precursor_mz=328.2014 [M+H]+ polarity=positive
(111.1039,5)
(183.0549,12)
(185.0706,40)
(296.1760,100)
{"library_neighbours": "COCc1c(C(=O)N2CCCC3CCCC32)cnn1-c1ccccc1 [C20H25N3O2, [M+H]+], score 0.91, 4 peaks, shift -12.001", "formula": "C19H25N3O2", "smiles": "COCc1c(C(=O)N2CC(C)CC(C)C2)cnn1-c1ccccc1", "instrument": "Orbitrap ID-X", "collision_energy": "30% (normalized)"}
